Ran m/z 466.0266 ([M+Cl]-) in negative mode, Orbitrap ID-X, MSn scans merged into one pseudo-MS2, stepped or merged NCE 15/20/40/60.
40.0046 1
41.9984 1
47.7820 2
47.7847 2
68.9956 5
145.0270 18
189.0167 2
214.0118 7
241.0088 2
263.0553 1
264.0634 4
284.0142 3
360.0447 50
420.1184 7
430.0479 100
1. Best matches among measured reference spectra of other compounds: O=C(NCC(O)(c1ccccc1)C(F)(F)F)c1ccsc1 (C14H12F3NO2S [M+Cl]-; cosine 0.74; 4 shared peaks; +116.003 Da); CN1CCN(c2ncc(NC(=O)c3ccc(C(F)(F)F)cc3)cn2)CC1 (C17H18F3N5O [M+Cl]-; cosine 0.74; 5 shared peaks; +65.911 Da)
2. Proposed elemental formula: C17H10F9NO2
3. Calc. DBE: 9
4. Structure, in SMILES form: c1cc(C(=O)Nc2ccc(C(O)(C(F)(F)F)C(F)(F)F)cc2)ccc1C(F)(F)F
